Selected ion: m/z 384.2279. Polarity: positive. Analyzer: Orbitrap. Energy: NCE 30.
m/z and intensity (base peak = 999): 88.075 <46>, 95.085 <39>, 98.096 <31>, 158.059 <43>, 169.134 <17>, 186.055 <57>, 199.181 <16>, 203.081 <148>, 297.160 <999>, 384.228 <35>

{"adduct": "[M+H]+", "formula": "C22H29N3O3", "smiles": "O=C(Cn1ccc(=O)c2ccccc21)NCC1(N2CCOCC2)CCCCC1"}
